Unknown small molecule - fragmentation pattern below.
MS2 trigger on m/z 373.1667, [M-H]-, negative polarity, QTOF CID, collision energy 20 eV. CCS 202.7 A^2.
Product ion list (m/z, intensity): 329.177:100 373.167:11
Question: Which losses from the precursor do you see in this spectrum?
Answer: CO2 (carbon dioxide) to 329.177
Question: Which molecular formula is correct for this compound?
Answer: C22H22N4O2
Question: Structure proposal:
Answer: CCN1CC(=Cc2cnn3c2CCC3)c2nc3ccccc3c(C(=O)O)c2C1
